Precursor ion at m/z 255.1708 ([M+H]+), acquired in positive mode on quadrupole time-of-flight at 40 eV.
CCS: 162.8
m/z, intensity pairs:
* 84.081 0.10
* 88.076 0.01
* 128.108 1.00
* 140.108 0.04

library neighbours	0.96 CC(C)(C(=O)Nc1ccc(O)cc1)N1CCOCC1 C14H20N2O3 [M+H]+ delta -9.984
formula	C13H22N2O3
precursor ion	C13H23N2O3+
fragments	140.108 C8H14NO+; 128.108 C7H14NO+; 84.081 C5H10N+
groups	amide, tertiary amine, morpholine
smiles	CC(C)(C(=O)NC1C2COCC21)N1CCOCC1
name	2-methyl-2-(morpholin-4-yl)-N-[(1R,5S,6R)-3-oxabicyclo[3.1.0]hexan-6-yl]propanamide
